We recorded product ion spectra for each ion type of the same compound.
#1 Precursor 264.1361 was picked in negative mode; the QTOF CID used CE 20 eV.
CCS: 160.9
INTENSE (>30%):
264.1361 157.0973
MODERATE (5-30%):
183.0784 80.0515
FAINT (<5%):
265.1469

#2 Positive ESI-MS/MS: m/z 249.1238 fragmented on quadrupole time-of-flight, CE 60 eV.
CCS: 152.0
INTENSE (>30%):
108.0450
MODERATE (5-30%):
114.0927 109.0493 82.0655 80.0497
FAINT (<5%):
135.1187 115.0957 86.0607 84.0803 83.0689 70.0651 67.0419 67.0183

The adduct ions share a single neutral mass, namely 265.1434 from 264.1361 as [M-H]-; 265.1431 from 249.1238 as [M+H-NH3]+.
Q: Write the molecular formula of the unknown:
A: C13H19N3O3
Q: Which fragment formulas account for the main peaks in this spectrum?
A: from the [M-H]- precursor, 183.0784 C8H11N2O3-, 157.0973 C7H13N2O2-, 80.0515 C5H6N-
Q: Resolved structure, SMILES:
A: COCC1(C(N)=O)CCCN1C(=O)c1cc[nH]c1C
